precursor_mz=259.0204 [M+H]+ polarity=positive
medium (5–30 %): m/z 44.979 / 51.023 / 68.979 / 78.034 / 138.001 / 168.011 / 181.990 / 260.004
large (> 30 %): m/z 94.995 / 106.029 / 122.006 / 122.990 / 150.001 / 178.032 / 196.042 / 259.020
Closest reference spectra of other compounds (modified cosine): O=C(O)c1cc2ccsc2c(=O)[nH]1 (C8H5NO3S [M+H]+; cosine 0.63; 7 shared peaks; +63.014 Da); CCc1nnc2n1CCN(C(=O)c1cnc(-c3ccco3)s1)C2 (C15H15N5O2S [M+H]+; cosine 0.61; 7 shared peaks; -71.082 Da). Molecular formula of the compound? C9H10N2O3S2. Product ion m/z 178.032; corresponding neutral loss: H3NO2S. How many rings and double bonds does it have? 6. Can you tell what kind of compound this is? Organoheterocyclic compounds > Benzothiazoles. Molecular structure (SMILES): CCOc1ccc2nc(S(N)(=O)=O)sc2c1. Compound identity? ethoxzolamide. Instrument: Orbitrap ID-X, MSn scans merged into one pseudo-MS2. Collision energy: stepped or merged NCE 20/30/40/60.
